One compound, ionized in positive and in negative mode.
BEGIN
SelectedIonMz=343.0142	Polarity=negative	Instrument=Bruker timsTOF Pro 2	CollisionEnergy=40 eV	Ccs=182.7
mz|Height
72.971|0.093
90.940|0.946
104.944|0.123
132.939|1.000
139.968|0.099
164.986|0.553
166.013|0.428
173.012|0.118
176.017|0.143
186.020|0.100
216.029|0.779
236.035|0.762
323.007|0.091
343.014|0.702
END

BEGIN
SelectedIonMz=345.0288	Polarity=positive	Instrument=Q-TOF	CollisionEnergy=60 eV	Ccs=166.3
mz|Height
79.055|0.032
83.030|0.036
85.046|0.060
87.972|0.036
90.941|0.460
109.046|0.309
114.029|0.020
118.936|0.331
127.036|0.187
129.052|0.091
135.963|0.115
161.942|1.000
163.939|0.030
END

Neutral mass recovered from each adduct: 344.0215 from 343.0142 as [M-H]-, 344.0215 from 345.0288 as [M+H]+.
- Give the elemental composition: C11H12ClF3N2O3S
- Main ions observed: from the [M+H]+ precursor, 127.036 C4H6F3O+
- Structure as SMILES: O=C(NC(CC1CCCO1)C(F)(F)F)c1snc(O)c1Cl
- What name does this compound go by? 4-chloro-3-hydroxy-N-[1,1,1-trifluoro-3-(oxolan-2-yl)propan-2-yl]-1,2-thiazole-5-carboxamide
